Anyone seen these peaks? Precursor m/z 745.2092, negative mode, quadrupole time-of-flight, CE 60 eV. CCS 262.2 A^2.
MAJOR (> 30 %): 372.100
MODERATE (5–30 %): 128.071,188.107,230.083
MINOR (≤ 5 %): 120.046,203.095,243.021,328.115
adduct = [2M-H]-
neutral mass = 373.1081
formula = C20H20ClNO4
fragments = 243.021 C14H8ClO2-, 230.083 C13H12NO3-, 188.107 C12H14NO-, 128.071 C6H10NO2-
smiles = c1ccc(OCc2ccccc2Cl)c(C(=O)N2CCC(C(=O)O)CC2)c1
name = 1-{2-[(2-chlorophenyl)methoxy]benzoyl}piperidine-4-carboxylic acid
